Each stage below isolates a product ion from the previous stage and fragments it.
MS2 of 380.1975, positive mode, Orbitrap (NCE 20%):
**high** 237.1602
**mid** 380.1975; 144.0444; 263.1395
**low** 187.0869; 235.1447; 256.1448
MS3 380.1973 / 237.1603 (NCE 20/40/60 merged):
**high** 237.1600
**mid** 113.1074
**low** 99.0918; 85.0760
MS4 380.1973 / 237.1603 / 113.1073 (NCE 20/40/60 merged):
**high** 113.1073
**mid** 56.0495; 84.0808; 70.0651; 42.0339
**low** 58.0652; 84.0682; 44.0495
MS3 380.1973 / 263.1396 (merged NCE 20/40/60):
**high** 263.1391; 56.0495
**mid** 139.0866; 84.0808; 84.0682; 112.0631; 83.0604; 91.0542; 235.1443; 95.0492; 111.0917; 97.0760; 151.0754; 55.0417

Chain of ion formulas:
C22H26N3O3+, minus C9H5NO gives C13H21N2O2+, minus C7H8O2 gives C6H13N2+
C22H26N3O3+, minus C8H7N gives C14H19N2O3+
Precursor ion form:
[M+H]+
Formula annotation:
C22H25N3O3
Which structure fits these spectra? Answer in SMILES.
O=C(c1cc2ccccc2[nH]1)N1CCN(CCOc2ccc(OC)cc2)CC1
